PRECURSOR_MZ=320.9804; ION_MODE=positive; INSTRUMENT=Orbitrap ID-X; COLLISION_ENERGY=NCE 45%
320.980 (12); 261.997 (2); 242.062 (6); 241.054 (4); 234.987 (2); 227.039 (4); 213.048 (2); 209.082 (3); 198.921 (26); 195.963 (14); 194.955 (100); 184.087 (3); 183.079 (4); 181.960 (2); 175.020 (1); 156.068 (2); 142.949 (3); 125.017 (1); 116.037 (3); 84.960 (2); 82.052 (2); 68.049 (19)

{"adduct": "[M+H]+", "formula": "C12H9BrN4S", "neutral_losses": "Br (a bromine radical) to 242.062, BrH (hydrogen bromide) to 241.054", "smiles": "Brc1ccc(-c2nn3c(C4CC4)nnc3s2)cc1", "name": "6-(4-bromophenyl)-3-cyclopropyl[1,2,4]triazolo[3,4-b][1,3,4]thiadiazole"}
